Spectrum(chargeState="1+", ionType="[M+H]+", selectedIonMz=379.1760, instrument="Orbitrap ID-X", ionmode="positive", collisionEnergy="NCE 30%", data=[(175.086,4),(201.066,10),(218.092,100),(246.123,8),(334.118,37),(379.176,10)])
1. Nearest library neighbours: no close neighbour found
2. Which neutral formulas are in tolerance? C13H23F5N4O3 (-0.8 ppm), C21H22N4O3 (-1.2 ppm), C14H28ClN6O2P (-3.3 ppm), C10H24F2N6O7 (+3.4 ppm), C17H31Cl2F3O (-4.4 ppm); 42 CHNOPSFCl formulas within 5 ppm
3. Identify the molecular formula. C21H22N4O3
4. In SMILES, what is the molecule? CCOc1ncc(C)c2c1C(c1ccc(C#N)cc1OC)C(C(N)=O)=C(C)N2
5. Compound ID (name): Finerenone
